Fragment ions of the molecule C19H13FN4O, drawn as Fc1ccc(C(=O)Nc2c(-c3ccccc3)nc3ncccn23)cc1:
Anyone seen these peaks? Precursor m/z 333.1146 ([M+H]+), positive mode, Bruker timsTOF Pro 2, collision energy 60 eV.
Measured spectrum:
strong (>30%): 95.030 123.026
medium (5-30%): 74.016 75.023 80.037 131.061
weak (<5%): 182.072 209.083
CCS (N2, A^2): 177.9
